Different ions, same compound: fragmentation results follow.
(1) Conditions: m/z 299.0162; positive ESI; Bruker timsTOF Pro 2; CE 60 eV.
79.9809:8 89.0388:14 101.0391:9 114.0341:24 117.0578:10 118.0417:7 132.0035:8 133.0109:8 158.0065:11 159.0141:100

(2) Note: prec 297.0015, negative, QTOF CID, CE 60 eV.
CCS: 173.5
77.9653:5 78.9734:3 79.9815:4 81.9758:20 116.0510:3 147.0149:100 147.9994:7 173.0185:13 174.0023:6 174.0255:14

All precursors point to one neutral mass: 298.0089 from 299.0162 as [M+H]+; 298.0088 from 297.0015 as [M-H]-.
FORMULA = C11H10N2O4S2
FRAGMENTS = from the [M+H]+ precursor, 158.0065 C9H4NS+; 79.9809 H2NO2S+
SMILES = COC(=O)c1nc(-c2ccc(S(N)(=O)=O)cc2)cs1
NAME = methyl 4-(4-sulfamoylphenyl)-1,3-thiazole-2-carboxylate
